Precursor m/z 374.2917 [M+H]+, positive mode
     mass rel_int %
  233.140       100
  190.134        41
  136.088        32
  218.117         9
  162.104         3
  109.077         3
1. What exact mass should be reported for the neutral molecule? 373.2842
2. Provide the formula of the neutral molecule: C21H35N5O
3. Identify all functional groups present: urea; piperidine; pyrimidine
4. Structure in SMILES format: CCc1cc(N2CCC(NC(=O)N3CCCC(CC(C)C)C3)CC2)ncn1
5. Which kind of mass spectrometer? Bruker timsTOF Pro 2
6. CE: 60 eV
7. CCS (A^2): 204.4
